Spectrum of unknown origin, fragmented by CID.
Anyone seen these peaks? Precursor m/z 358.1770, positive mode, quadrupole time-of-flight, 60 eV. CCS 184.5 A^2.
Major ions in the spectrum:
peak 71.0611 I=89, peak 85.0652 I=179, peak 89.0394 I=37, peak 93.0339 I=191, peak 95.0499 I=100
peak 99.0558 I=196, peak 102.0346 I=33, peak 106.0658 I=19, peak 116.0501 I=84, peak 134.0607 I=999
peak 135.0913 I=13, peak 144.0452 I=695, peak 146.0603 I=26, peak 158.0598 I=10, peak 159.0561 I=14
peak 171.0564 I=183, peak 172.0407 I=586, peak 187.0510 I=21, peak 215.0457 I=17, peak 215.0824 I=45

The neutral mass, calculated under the [M+H]+ assumption, is 358.1770 - 1.0073 = 357.1697 Da.
The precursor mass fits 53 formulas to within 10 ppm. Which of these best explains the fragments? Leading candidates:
C12H23N9O2S +0.5 ppm, 76%
C19H23N3O4 +2.4 ppm, 99%
C17H20FN7O -4.5 ppm, 83%
C13H24N7O3P +5.3 ppm, 76%
C12H20FN9O3 +6.7 ppm, 76%
Unlike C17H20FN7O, C19H23N3O4 can explain m/z 172.0407, namely as C10H6NO2+.
C19H23N3O4 (+2.4 ppm, RDBE 10) gives the best fit to the product ions.
Fragment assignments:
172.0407 C10H6NO2+, loss of C9H18N2O2
171.0564 C10H7N2O+, loss of C9H17NO3
144.0452 C9H6NO+, loss of C10H18N2O3
134.0607 C8H8NO+, loss of C11H16N2O3
99.0558 C4H7N2O+, loss of C15H17NO3
93.0339 C6H5O+, loss of C13H19N3O3
85.0652 C5H9O+, loss of C14H15N3O3
Each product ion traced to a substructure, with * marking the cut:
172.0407 *C(=O)C(*)Cc1nc2ccccc2o1
144.0452 *C(*)Cc1nc2ccccc2o1
134.0607 *Cc1nc2ccccc2o1
99.0558 *C1C(=O)NCCN1*
Compound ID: 3-[(1,3-benzoxazol-2-yl)methyl]-4-[2-(1-methoxycyclobutyl)acetyl]piperazin-2-one; molecular formula C19H23N3O4; SMILES COC1(CC(=O)N2CCNC(=O)C2Cc2nc3ccccc3o2)CCC1
